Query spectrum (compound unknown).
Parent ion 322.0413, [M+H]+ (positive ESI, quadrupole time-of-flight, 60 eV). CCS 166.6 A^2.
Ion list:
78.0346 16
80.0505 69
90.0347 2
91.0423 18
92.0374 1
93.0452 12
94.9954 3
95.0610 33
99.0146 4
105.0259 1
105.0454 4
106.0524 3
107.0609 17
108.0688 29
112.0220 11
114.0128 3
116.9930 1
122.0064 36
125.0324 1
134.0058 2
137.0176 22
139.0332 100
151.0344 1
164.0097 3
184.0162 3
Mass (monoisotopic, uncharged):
321.0330
Precursor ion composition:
C10H11F3N5S2+
Q: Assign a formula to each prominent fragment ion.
139.0332 C6H7N2S+, 122.0064 C6H4NS+, 80.0505 C5H6N+
Formula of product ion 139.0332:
C6H7N2S+
Which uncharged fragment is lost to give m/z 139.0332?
C4H4F3N3S
Give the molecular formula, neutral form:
C10H10F3N5S2
Compute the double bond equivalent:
7
Which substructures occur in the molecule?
thioether, pyridine, trifluoromethyl
Structure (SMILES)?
Nc1cccc(CSc2nnc(NCC(F)(F)F)s2)n1
